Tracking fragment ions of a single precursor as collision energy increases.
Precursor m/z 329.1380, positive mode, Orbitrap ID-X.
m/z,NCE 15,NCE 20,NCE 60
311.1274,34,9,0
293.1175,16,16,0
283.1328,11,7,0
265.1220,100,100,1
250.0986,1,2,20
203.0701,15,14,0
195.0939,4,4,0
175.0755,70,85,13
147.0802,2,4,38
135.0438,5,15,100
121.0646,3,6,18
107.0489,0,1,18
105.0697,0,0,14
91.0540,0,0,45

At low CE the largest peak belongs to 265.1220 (C18H17O2+); by high CE, 135.0438 (C8H7O2+) is largest.
Name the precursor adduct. [M+H]+
Label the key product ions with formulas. 311.1274 C19H19O4+, 293.1175 C19H17O3+, 283.1328 C18H19O3+, 265.1220 C18H17O2+, 250.0986 C17H14O2+, 203.0701 C12H11O3+, 175.0755 C11H11O2+, 147.0802 C10H11O+
Neutral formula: C19H20O5
Putative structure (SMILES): COc1ccccc1C(=O)C(CCC(=O)O)c1ccccc1OC
